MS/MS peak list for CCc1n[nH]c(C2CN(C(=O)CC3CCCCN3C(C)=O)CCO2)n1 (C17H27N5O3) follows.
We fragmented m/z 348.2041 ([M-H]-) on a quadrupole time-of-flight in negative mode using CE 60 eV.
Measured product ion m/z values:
|mass|norm. int.|
|:-:|:-:|
|94.041|2|
|95.048|23|
|107.050|6|
|109.065|64|
|110.072|61|
|120.058|2|
|122.073|64|
|124.052|2|
|135.068|66|
|136.075|100|
|149.083|3|
|151.099|94|
|163.098|15|
|181.110|94|
CCS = 183.5
